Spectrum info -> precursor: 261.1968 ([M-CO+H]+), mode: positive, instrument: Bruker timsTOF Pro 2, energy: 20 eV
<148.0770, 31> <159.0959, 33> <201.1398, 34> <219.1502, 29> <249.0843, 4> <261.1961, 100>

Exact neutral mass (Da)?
288.1838
Proposed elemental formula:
C17H24N2O2
Can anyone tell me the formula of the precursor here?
C16H25N2O+
Report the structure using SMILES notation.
C1CCc2c(CNC3C4CCOC4C34CCC4)noc2C1
